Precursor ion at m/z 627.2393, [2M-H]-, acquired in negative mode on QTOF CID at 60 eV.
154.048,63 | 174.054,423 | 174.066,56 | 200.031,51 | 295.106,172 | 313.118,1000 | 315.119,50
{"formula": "C15H17F3N2O2", "fragments": "295.106 C15H14F3N2O-, 174.054 C8H7F3N-", "groups": "amide, lactam, benzene ring, trifluoromethyl", "smiles": "c1(C(F)(F)F)cccc(NC(=O)C2CCCC(=O)N2C)c1C"}
